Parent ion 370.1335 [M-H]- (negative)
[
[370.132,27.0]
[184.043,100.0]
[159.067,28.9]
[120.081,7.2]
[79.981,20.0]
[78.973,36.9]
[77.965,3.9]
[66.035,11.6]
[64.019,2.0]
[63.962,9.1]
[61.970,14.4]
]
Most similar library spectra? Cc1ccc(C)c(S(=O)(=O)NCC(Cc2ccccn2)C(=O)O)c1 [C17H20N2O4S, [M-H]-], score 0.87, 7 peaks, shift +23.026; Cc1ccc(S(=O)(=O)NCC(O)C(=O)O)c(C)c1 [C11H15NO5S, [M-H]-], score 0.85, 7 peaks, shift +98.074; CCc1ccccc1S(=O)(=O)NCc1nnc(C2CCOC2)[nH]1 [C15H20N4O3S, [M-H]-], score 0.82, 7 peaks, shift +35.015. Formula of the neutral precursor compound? C18H21N5O2S. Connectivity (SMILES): Cc1ccc(C)c(S(=O)(=O)NCCNc2ccc(-n3cccc3)nn2)c1. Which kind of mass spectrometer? Orbitrap ID-X, MSn scans merged into one pseudo-MS2. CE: merged NCE 20/30/40/60.
